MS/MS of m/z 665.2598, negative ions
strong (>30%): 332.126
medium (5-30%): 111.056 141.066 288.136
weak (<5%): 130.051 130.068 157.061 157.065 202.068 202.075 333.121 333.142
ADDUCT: [2M-H]-
NEUTRAL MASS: 333.1325
FORMULA: C16H19N3O5
RDBE: 9
GROUPS: carboxylic acid; methoxy; tertiary amine; benzene ring; morpholine
SMILES: COc1cc(-c2noc(CN3CCOCC3C(=O)O)n2)ccc1C
INSTRUMENT: Bruker timsTOF Pro 2
COLLISION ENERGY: 40 eV
CCS: 248.6
